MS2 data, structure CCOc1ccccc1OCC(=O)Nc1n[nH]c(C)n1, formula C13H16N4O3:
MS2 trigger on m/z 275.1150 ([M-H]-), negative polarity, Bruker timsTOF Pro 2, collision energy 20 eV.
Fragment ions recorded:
97.0532 6 C3H5N4-
107.0374 5 C4H3N4-
108.0216 8 C4H2N3O-
109.0298 14 C6H5O2-
123.0311 6 C4H3N4O-
137.0471 86 C5H5N4O-
137.0614 17 C8H9O2-
138.0556 5 C7H8NO2-
188.0706 5
189.0789 5 C9H9N4O-
217.1099 50 C11H13N4O-
275.1160 100 C13H15N4O3-
CCS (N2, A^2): 165.7
